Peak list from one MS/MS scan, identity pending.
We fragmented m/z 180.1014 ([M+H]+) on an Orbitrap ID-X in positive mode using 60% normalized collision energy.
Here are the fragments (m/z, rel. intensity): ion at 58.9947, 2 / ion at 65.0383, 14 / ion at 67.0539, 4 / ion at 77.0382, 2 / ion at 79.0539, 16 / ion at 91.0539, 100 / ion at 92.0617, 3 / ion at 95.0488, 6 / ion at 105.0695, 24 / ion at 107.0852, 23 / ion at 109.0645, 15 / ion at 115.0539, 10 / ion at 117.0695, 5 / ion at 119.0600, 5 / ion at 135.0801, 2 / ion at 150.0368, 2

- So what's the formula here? C10H13NO2
- 2D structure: C(=O)(O)C(N)c1cc(C)cc(C)c1
